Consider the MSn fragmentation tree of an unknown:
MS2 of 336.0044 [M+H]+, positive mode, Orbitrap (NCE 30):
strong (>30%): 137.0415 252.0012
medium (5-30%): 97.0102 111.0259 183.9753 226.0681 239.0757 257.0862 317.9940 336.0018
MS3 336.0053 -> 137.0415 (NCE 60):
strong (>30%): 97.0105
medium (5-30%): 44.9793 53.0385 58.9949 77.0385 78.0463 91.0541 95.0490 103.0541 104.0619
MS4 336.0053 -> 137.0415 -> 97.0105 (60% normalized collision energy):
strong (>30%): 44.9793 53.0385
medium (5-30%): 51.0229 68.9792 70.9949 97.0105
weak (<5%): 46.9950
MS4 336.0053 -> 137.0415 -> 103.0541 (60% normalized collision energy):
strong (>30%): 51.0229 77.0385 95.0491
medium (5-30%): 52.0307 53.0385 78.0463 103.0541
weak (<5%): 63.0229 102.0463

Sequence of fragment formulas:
C15H15BrNOS+ -(C7H6BrNO)-> C8H9S+ -(C3H4)-> C5H5S+
C15H15BrNOS+ -(C7H6BrNO)-> C8H9S+ -(H2S)-> C8H7+
Q: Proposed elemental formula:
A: C15H14BrNOS
Q: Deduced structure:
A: Brc1ccc2c(c1)C1OCCC1C(c1cccs1)N2
